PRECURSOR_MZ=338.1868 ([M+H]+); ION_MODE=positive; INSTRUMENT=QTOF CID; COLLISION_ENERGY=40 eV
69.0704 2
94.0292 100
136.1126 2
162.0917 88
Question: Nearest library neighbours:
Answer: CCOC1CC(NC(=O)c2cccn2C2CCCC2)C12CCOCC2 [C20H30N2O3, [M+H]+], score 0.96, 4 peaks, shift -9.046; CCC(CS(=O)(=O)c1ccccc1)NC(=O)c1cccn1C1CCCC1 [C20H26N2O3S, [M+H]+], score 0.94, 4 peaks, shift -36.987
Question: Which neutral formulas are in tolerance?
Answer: C12H25ClFN7O (+0.6 ppm), C15H26F3N3S (-1.3 ppm), C20H23N3O2 (+1.5 ppm), C18H22F3N3 (+8.7 ppm), C17H24F5N (-10.0 ppm); 30 CHNOPSFCl formulas within 10 ppm
Question: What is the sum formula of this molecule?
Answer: C20H23N3O2
Question: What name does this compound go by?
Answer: 1-cyclopentyl-N-(2-oxo-1-phenylpyrrolidin-3-yl)-1H-pyrrole-2-carboxamide
Question: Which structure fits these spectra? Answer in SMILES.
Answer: O=C(NC1CCN(c2ccccc2)C1=O)c1cccn1C1CCCC1
